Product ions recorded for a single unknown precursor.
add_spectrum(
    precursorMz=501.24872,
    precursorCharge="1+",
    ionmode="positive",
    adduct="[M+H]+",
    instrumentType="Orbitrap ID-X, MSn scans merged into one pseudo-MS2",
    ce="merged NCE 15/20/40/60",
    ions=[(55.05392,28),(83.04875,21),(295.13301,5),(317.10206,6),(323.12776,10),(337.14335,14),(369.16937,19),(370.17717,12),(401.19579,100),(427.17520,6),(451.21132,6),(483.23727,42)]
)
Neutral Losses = H2O (water) to 483.23727
Formula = C28H36O8
Class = Phenylpropanoids and polyketides > Tannins
Smiles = CC=C(C)C(=O)Oc1c(OC)c(OC)cc2c1-c1c(cc(OC)c(OC)c1OC)CC(C)(O)C(C)C2
